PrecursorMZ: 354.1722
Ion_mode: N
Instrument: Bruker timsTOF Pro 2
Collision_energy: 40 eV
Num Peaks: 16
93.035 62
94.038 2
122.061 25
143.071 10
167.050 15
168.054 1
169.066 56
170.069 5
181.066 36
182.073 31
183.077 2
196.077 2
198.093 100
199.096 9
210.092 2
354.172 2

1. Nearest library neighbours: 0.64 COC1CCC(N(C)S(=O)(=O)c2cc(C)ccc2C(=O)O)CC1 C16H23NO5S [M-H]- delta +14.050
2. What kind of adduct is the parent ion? [M-H]-
3. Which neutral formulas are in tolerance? C21H25NO4 (+3.1 ppm), C11H23F6N5O (-3.4 ppm), C10H25N7O7 (-5.8 ppm); 42 CHNOPSFCl formulas within 10 ppm
4. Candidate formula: C21H25NO4
5. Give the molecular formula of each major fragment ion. 198.093 C13H12NO-; 182.073 C13H10O-; 181.066 C13H9O-; 169.066 C12H9O-; 167.050 C12H7O-; 143.071 C7H11O3-; 122.061 C7H8NO-; 93.035 C6H5O-
6. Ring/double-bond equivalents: 10
7. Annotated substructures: carboxylic acid, secondary amine, benzene ring
8. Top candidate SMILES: O=C(O)C(CNCc1cccc(Oc2ccccc2)c1)C1CCOCC1
